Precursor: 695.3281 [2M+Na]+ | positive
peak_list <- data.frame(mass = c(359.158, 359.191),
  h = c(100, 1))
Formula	C18H20N6O
Fragments	359.158 C18H20N6NaO+
Rdbe	12
Instrument	Bruker timsTOF Pro 2
Collision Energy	20/40/60 eV combined
Ccs	243.3
